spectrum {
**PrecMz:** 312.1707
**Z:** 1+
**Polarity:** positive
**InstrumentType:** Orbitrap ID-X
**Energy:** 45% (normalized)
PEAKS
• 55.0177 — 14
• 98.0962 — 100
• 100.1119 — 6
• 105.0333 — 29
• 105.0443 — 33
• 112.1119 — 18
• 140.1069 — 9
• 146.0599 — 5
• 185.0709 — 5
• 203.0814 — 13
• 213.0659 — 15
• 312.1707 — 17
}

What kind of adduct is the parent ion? [M+H]+. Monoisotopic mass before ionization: 311.1634. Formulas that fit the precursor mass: C18H21N3O2 (+0.1 ppm), C10H23ClFN7O (-0.8 ppm), C13H21F4N3O (+4.3 ppm); 12 CHNOPSFCl formulas within 5 ppm. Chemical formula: C18H21N3O2. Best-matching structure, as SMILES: O=C(Cn1cnc(-c2ccccc2)cc1=O)N1CCCCCC1.
